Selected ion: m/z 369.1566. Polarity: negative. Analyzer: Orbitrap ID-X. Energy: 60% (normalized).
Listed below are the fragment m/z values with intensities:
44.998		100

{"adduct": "[M+HCOO]-", "candidate_formulas": "C18H20N4O2 (-0.7 ppm), C9H22FN8O2P (-1.0 ppm), C11H17FN10O (+4.1 ppm); 18 CHNOPSFCl formulas within 5 ppm", "formula": "C18H20N4O2", "smiles": "N(CCn1cc(-c2ccco2)cn1)C(=O)NCCc1ccccc1"}
